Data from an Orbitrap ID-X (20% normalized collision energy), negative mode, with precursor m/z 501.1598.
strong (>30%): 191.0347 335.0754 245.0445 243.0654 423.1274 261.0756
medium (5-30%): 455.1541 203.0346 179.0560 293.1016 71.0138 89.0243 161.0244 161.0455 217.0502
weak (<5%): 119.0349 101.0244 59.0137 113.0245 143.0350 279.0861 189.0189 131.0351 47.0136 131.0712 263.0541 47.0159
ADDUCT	[M+HCOO]-
FORMULA	C21H28O11
CLASS	Lipids and lipid-like molecules > Fatty Acyls > Fatty acyl glycosides
GROUPS	alcohol, methoxy, glycoside, benzene ring
SMILES	OC1C(O)C(CO)OC(OC(c2cc3ccc(=O)oc3cc2OC)C(O)C(C)(C)O)C1O
